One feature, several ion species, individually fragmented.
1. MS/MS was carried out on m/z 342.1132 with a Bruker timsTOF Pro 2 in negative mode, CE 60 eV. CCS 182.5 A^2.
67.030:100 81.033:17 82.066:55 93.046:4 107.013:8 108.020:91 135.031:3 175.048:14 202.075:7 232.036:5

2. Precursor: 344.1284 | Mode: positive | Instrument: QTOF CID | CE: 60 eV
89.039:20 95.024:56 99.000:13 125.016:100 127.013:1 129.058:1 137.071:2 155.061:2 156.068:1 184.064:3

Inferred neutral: 343.1205 from 342.1132 as [M-H]-, 343.1211 from 344.1284 as [M+H]+
1. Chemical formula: C17H18ClN5O
2. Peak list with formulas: from the [M-H]- precursor, 108.020 C4H2N3O-; 93.046 C5H5N2-; 67.030 C3H3N2-
3. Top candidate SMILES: CC(C)n1ccc(C(=O)Nc2ccnn2Cc2cccc(Cl)c2)n1
4. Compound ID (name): N-{1-[(3-chlorophenyl)methyl]-1H-pyrazol-5-yl}-1-(propan-2-yl)-1H-pyrazole-3-carboxamide
